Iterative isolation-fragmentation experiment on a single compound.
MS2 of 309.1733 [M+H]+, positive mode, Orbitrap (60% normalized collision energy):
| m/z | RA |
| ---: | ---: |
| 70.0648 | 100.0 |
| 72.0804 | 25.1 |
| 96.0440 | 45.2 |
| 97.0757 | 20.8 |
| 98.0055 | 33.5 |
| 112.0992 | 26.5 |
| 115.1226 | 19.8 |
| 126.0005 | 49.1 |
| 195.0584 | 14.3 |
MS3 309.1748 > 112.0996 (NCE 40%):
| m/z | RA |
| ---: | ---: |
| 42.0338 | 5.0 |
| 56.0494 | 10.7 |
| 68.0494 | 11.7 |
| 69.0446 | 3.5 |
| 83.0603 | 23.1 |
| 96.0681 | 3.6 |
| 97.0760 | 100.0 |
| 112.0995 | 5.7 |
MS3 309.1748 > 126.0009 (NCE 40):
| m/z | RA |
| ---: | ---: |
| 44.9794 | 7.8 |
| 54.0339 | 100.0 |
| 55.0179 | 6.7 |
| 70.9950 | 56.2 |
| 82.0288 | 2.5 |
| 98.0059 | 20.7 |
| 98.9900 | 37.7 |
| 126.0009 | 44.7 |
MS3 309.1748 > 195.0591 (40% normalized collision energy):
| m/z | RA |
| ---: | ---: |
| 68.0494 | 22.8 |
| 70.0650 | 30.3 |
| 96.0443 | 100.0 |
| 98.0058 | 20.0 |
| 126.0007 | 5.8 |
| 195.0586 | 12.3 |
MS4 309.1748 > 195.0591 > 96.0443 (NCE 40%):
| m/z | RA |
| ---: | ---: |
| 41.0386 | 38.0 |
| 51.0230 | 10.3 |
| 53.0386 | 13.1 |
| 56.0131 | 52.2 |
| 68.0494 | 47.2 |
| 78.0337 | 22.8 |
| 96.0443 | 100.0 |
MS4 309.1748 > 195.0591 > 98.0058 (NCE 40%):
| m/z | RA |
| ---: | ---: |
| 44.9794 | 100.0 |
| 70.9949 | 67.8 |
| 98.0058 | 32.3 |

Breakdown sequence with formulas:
C15H25N4OS+ -(C9H13N2OS)-> C6H12N2+
C15H25N4OS+ -(C10H21N3)-> C5H4NOS+
C15H25N4OS+ -(C6H14N2)-> C9H11N2OS+ -(C4H5NS)-> C5H6NO+
C15H25N4OS+ -(C6H14N2)-> C9H11N2OS+ -(C5H7NO)-> C4H4NS+
Formula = C15H24N4OS
Smiles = C1CC(N2CCN(CC)CC2)CN1C(=O)Cc1cncs1
Name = 1-[3-(4-ethylpiperazin-1-yl)pyrrolidin-1-yl]-2-(1,3-thiazol-5-yl)ethan-1-one
